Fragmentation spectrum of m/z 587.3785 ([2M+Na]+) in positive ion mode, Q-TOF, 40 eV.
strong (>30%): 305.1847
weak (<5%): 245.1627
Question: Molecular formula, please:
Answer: C15H26N2O3
Question: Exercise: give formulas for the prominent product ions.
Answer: 305.1847 C15H26N2NaO3+; 245.1627 C13H22N2NaO+
Question: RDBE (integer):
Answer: 4
Question: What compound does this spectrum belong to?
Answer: methyl 2-methyl-1-[2-oxo-1-(propan-2-yl)piperidin-3-yl]pyrrolidine-2-carboxylate
Question: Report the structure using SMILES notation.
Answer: COC(=O)C1(C)CCCN1C1CCCN(C(C)C)C1=O
